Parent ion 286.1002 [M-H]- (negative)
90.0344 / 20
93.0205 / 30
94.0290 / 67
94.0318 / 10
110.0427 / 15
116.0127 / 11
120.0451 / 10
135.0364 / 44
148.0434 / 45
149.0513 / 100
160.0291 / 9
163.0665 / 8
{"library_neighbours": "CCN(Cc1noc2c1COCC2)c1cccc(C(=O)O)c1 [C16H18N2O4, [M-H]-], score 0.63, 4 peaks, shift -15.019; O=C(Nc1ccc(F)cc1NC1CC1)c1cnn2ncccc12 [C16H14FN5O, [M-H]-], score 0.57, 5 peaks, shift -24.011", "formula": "C15H14FN3O2", "fragments": "149.0513 C8H6FN2-; 148.0434 C8H5FN2-; 135.0364 C7H4FN2-; 94.0290 C5H4NO-; 93.0205 C5H3NO-", "groups": "amide; aniline nitrogen; benzene ring; pyridine; aryl fluoride", "smiles": "CN1CCN(C(=O)c2ncccc2O)c2ccc(F)cc21", "instrument": "Bruker timsTOF Pro 2", "collision_energy": "60 eV", "ccs": "161.5"}
